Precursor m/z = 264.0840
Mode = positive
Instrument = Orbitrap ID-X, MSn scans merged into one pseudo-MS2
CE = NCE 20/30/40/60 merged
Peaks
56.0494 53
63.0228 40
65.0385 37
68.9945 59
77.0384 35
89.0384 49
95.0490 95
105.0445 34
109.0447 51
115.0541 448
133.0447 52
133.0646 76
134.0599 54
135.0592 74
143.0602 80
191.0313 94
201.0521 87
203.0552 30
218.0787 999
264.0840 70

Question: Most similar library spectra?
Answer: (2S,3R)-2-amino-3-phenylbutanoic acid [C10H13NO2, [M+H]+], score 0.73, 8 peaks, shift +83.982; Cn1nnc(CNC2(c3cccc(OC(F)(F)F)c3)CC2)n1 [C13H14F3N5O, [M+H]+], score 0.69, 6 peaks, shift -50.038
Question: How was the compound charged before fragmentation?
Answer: [M+H]+
Question: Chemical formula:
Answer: C11H12F3NO3
Question: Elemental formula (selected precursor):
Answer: C11H13F3NO3+
Question: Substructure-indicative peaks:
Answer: 77.0384 = phenyl
Question: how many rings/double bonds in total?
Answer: 5
Question: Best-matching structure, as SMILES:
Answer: CC(N)(Cc1ccc(OC(F)(F)F)cc1)C(=O)O
